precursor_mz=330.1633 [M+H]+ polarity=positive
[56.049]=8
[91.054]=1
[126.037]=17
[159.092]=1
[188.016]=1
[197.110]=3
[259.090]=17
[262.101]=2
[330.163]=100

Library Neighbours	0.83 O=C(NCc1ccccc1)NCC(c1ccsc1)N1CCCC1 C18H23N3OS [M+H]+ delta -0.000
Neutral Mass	329.1562
Formula	C18H23N3OS
Precursor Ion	C18H24N3OS+
Fragments	259.090 C14H15N2OS+; 126.037 C6H8NS+; 56.049 C3H6N+
Smiles	c1(C)nc2ccccc2n1C1CN(C(=O)CSC2CCCC2)C1
Instrument	Orbitrap ID-X
Collision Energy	NCE 20%
